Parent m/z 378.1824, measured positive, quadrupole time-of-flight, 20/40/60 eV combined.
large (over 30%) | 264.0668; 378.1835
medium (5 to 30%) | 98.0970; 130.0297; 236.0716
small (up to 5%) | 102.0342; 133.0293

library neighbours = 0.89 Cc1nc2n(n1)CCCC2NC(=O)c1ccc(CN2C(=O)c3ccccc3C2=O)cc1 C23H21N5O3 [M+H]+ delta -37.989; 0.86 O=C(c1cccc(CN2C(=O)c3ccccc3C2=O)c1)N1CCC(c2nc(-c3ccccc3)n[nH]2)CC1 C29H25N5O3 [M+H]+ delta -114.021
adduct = [M+H]+
candidate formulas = C13H25FN7O3P (+2.8 ppm), C22H23N3O3 (+3.1 ppm), C15H30ClF2NO5 (-7.8 ppm), C16H28FN3O4S (-8.8 ppm); 70 CHNOPSFCl formulas within 10 ppm
formula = C22H23N3O3
fragments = 264.0668 C16H10NO3+; 236.0716 C15H10NO2+; 133.0293 C8H5O2+; 130.0297 C8H4NO+; 98.0970 C6H12N+
smiles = CN1CCC(NC(=O)c2ccc(CN3C(=O)c4ccccc4C3=O)cc2)CC1
name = 4-[(1,3-dioxo-2,3-dihydro-1H-isoindol-2-yl)methyl]-N-(1-methylpiperidin-4-yl)benzamide
